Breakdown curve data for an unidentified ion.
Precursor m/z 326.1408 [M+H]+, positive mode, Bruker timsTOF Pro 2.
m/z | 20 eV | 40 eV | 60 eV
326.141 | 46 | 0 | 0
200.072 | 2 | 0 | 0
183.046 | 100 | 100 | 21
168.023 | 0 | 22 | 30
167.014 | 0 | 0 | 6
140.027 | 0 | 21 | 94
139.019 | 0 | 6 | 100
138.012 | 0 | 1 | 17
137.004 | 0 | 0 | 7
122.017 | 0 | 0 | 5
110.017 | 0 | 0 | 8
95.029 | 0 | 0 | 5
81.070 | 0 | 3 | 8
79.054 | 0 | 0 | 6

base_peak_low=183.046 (C9H8FO3+); base_peak_high=139.019 (C7H4FO2+)
FORMULA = C16H20FNO5
SMILES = COc1ccc(F)c(C(=O)NC2CCC(C(=O)O)CC2)c1OC
NAME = 4-(6-fluoro-2,3-dimethoxybenzamido)cyclohexane-1-carboxylic acid
